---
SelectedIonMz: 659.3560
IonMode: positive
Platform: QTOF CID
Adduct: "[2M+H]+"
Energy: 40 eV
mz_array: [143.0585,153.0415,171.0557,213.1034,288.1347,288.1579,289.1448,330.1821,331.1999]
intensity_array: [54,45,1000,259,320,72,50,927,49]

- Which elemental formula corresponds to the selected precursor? C36H47N6O6+
- Give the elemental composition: C18H23N3O3
- How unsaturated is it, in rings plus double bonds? 9
- Structure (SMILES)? CC(C)OCC1CN(C(=O)c2ccccc2-c2cn[nH]c2)CCO1
- Compound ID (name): 2-[(propan-2-yloxy)methyl]-4-[2-(1H-pyrazol-4-yl)benzoyl]morpholine
